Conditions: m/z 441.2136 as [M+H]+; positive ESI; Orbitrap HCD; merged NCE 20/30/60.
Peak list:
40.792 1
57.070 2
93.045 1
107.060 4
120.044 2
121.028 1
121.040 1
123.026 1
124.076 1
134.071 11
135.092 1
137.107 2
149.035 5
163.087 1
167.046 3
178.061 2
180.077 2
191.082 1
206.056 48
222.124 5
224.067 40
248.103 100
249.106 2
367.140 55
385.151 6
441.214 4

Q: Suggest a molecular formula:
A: C23H28N4O5
Q: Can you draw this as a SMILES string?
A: CCCCOC(=O)c1ccc(NC(=O)c2cc3c(=O)n(C)c(=O)n(C)c3n2CCC)cc1
